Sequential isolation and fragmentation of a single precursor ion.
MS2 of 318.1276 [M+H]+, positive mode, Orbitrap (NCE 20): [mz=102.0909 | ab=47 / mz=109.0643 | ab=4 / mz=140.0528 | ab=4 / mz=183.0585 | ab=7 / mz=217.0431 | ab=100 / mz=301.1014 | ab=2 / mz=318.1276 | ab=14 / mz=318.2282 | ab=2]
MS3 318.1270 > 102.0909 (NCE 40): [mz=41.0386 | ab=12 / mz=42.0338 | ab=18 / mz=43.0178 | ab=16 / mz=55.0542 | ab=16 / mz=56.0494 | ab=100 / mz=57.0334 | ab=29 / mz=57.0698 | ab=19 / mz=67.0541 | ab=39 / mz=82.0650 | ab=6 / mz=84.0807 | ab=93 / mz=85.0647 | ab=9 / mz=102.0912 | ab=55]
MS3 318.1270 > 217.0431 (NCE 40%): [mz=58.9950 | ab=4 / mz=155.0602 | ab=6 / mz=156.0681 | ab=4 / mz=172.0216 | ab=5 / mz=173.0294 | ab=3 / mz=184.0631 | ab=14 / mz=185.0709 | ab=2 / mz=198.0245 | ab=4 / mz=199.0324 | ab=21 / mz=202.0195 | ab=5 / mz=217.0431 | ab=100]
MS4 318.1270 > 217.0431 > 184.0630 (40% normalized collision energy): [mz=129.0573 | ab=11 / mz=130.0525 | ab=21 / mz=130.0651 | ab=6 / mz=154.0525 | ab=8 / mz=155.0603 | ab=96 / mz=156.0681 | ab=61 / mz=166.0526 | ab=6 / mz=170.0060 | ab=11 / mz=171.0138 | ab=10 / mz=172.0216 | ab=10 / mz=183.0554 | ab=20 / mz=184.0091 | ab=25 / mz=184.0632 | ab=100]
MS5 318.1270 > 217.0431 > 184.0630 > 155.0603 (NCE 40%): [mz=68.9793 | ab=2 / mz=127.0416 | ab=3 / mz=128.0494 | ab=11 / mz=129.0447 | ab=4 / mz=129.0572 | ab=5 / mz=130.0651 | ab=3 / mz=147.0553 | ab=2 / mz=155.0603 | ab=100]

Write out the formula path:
C16H20N3O2S+ -(C11H8N2OS)-> C5H12NO+
C16H20N3O2S+ -(C5H11NO)-> C11H9N2OS+ -(HS)-> C11H8N2O+ -(CHO)-> C10H7N2+
1. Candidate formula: C16H19N3O2S
2. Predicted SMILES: c1cc(C)sc1-c1ncccc1NC(=O)N1CCCC1CO
